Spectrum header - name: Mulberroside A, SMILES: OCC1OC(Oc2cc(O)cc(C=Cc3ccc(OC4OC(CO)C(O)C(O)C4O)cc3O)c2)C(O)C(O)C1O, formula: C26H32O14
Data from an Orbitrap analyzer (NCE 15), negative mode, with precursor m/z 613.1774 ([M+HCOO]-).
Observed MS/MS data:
405.1176	11
567.1702	100
